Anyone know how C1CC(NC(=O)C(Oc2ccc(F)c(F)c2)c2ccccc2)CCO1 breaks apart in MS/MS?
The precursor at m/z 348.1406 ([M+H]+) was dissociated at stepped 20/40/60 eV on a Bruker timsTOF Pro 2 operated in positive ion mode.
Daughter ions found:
190.1231:100[C12H16NO+] 83.0496:30[C5H7O+] 91.0545:29[C7H7+] 106.0652:15[C7H8N+] 218.1181:12 146.0966:11[C10H12N+] 136.0766:9 100.0761:8[C5H10NO+] 118.0656:4[C8H8N+] 120.0812:3[C8H10N+] 115.0540:2 79.0546:2[C6H7+] 145.0646:2[C10H9O+]
